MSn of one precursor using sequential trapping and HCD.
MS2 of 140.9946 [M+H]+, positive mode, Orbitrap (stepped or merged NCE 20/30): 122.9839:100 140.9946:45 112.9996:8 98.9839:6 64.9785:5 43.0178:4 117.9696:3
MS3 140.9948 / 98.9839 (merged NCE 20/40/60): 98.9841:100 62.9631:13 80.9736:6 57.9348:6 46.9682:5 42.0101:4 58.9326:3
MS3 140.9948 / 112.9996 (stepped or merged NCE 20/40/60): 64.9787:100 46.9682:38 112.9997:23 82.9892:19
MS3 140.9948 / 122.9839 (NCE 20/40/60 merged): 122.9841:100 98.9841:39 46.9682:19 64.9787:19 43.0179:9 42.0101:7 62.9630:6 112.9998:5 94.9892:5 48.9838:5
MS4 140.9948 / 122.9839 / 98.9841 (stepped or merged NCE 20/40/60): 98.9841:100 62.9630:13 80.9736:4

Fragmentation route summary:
C2H6O5P+, minus C2H2O gives H4O4P+
C2H6O5P+, minus CO gives CH6O4P+
C2H6O5P+, minus H2O gives C2H4O4P+, minus C2 gives H4O4P+
Identify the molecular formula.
C2H5O5P
Can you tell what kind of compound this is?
Organic acids and derivatives > Organic phosphonic acids and derivatives > Organic phosphonic acids
What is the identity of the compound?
Phosphonoacetic acid
Resolved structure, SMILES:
O=P(O)(O)CC(=O)O
